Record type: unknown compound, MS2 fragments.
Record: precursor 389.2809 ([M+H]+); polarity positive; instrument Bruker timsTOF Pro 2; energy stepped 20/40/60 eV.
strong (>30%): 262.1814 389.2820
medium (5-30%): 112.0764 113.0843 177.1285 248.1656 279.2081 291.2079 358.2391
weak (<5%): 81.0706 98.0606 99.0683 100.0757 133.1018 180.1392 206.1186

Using [M+H]+, the arithmetic 389.2809 - 1.0073 gives 388.2736 Da for M.
Even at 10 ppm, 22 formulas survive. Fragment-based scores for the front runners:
C16H36N8OS +0.9 ppm, 99%
C23H36N2O3 +2.7 ppm, 99%
C18H37ClN6O +4.9 ppm, 94%
C17H37N6O2P +5.3 ppm, 56%
C16H33FN8O2 +6.6 ppm, 60%
Fragment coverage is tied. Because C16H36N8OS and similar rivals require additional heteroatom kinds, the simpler C23H36N2O3 is chosen (+2.7 ppm; RDBE 7).
Product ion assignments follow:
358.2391 C22H32NO3+, loss of methylamine (CH5N)
291.2079 C17H27N2O2+, loss of C6H10O
279.2081 C16H27N2O2+, loss of C7H10O
262.1814 C16H24NO2+, loss of C7H13NO
248.1656 C15H22NO2+, loss of C8H15NO
177.1285 C12H17O+, loss of C11H20N2O2
113.0843 C6H11NO+, loss of C17H26NO2
112.0764 C6H10NO+, loss of C17H27NO2
99.0683 C5H9NO+, loss of C18H28NO2
Annotated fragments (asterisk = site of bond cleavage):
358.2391 *CCN(CCC1(*)CCOCC1)C(=O)C(C)Oc1cccc(C(C)(C)C)c1
291.2079 *CN(CCN(*)C)C(=O)C(C)Oc1cccc(C(C)(C)C)c1
279.2081 *N(C)CCN(*)C(=O)C(C)Oc1cccc(C(C)(C)C)c1
177.1285 *C(C)Oc1cccc(C(C)(C)C)c1
Output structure O=C(C(C)Oc1cccc(C(C)(C)C)c1)N1CCN(C)C2(CCOCC2)CC1, formula C23H36N2O3.
Remember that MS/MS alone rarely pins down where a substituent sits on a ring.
